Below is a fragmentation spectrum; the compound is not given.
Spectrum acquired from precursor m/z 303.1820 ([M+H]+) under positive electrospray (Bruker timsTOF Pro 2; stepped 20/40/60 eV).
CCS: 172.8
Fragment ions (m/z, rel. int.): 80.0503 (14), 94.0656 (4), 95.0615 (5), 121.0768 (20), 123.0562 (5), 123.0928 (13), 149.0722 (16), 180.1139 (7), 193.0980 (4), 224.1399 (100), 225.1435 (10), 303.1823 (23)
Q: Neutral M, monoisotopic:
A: 302.1743
Q: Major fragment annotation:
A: 224.1399 C11H18N3O2+; 180.1139 C9H14N3O+; 149.0722 C8H9N2O+; 123.0928 C7H11N2+; 123.0562 C6H7N2O+; 121.0768 C7H9N2+; 95.0615 C5H7N2+; 80.0503 C5H6N+
Q: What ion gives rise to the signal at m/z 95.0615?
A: C5H7N2+
Q: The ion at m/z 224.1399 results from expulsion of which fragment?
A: C5H5N
Q: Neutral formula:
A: C16H22N4O2
Q: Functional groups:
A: amide; pyrazole
Q: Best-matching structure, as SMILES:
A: CC1Cc2c(nn(C)c2C(=O)N(C)Cc2ccc[nH]2)C(C)O1
